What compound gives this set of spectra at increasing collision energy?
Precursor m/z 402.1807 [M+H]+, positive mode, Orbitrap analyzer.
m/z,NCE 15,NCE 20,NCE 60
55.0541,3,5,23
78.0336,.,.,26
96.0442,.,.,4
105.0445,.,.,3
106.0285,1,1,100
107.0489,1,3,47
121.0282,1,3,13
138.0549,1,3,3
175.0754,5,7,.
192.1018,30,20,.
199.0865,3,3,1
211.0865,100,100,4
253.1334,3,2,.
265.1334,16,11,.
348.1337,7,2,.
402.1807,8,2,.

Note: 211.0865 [C13H11N2O+] is the top peak at low CE, replaced by 106.0285 [C6H4NO+] once the energy is high.
{"fragments": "265.1334 C17H17N2O+; 211.0865 C13H11N2O+; 192.1018 C11H14NO2+; 121.0282 C7H5O2+; 107.0489 C7H7O+; 106.0285 C6H4NO+; 78.0336 C5H4N+; 55.0541 C4H7+", "formula": "C24H23N3O3", "smiles": "O=C(Nc1ccc(CNC(=O)c2ccccc2OCC2CC2)cc1)c1ccncc1"}
